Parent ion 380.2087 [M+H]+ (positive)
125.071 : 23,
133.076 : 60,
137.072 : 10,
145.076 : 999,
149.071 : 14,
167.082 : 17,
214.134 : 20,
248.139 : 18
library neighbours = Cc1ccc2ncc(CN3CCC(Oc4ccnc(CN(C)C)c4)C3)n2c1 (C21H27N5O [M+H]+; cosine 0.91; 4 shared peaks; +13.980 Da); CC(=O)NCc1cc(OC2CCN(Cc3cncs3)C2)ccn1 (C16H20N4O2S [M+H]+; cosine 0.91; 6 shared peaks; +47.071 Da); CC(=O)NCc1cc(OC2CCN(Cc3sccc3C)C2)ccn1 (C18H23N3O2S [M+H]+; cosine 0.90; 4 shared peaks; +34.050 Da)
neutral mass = 379.2008
candidate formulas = C21H25N5O2 (+1.6 ppm), C13H26F5N5O2 (+2.0 ppm), C17H30FNO7 (+2.1 ppm), C21H33NOS2 (+2.8 ppm), C21H30FNO2S (+8.7 ppm); 43 CHNOPSFCl formulas within 10 ppm
formula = C21H25N5O2
groups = amide; tertiary amine; pyridine; pyrrolidine; imidazole
smiles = n1cc(CN2CCC(Oc3ccnc(CNC(C)=O)c3)C2)n2ccc(C)cc12
instrument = Bruker timsTOF Pro 2
collision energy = 40 eV
ccs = 184.8
